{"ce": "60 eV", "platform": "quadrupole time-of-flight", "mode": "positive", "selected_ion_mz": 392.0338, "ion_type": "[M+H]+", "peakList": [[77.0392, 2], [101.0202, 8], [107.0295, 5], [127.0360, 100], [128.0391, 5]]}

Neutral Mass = 391.0257
Precursor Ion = C16H14ClF3NO3S+
Fragments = 107.0295 C7H4F+
Formula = C16H13ClF3NO3S
Rdbe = 9
Groups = amide, sulfone, benzene ring, aryl fluoride, aryl chloride
Smiles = CC(C(=O)Nc1ccc(Cl)cc1F)S(=O)(=O)Cc1ccc(F)c(F)c1
